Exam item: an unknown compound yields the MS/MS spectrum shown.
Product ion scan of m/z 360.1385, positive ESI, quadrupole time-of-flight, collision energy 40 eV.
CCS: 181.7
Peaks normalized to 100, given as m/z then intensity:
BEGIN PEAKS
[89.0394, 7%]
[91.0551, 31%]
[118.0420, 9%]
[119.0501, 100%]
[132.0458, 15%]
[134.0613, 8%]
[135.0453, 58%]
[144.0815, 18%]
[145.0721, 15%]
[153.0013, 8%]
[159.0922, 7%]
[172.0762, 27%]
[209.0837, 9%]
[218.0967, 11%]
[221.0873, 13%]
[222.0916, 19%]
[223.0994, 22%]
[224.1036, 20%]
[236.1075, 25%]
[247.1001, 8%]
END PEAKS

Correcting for [M+H]+, the parent compound comes out at 360.1385 - 1.0073 = 359.1312 Da.
Mass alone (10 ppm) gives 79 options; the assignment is C18H21N3O3S, error +2.4 ppm, RDBE 10.
Assigned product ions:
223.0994 C15H13NO+, loss of C3H9N2O2S
222.0916 C15H12NO+, loss of C3H10N2O2S
132.0458 C8H6NO+, loss of C10H16N2O2S
119.0501 C8H7O+, loss of C10H15N3O2S
91.0551 C7H7+, loss of C11H15N3O3S; benzyl/tropylium
Fragment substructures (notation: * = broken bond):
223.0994 *Cc1cccc(C(=O)Nc2ccc(C)c(*)c2)c1
222.0916 *Cc1cccc(C(=O)Nc2ccc(C)c(*)c2)c1
132.0458 *C(=O)c1cccc(CN)c1
119.0501 *Cc1cccc(C(*)=O)c1
Answer: C18H21N3O3S, C1CC1NS(=O)(=O)c1cc(NC(=O)c2cccc(CN)c2)ccc1C
